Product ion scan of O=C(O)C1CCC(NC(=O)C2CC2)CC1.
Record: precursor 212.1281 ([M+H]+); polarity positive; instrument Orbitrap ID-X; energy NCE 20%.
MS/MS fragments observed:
86.0600:100[C4H8NO+] 212.1282:93[C11H18NO3+] 126.0913:76[C7H12NO+] 166.1227:44[C10H16NO+] 81.0698:40[C6H9+] 69.0334:38[C4H5O+] 194.1176:20[C11H16NO2+] 144.1020:17[C7H14NO2+] 127.0753:12[C7H11O2+] 109.0647:8[C7H9O+] 44.0131:3[CH2NO+] 98.0964:3[C6H12N+] 41.0387:3[C3H5+] 43.0543:2[C3H7+]
